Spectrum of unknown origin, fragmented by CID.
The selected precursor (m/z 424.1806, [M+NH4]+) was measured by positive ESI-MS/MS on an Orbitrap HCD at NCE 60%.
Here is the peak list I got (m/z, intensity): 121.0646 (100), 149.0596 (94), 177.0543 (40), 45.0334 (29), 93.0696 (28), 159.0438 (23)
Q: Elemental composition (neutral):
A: C17H26O11
Q: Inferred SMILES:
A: COC(=O)C1=COC(OC2OC(CO)C(O)C(O)C2O)C2C1C(O)CC2(C)O
Q: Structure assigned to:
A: Shanzhiside methyl ester
